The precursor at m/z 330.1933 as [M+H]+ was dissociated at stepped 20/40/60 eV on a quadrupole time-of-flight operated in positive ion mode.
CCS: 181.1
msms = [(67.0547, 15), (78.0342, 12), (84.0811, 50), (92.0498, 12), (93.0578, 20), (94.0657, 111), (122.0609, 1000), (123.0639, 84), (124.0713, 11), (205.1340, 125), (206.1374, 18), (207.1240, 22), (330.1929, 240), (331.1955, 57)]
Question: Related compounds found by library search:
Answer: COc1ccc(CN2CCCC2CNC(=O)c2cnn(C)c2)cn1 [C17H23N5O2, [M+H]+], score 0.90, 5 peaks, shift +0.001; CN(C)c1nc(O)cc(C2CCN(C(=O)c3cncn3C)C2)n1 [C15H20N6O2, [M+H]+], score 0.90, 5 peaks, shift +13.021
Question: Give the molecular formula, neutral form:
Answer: C17H23N5O2
Question: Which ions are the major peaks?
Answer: 205.1340 C12H17N2O+; 122.0609 C7H8NO+; 94.0657 C6H8N+; 84.0811 C5H10N+
Question: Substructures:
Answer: amide, methoxy, tertiary amine, pyridine, piperidine, pyrazole
Question: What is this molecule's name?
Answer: 1-{1-[(6-methoxypyridin-3-yl)methyl]piperidin-3-yl}-N-methyl-1H-pyrazole-3-carboxamide
Question: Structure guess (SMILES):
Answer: CNC(=O)c1ccn(C2CCCN(Cc3ccc(OC)nc3)C2)n1
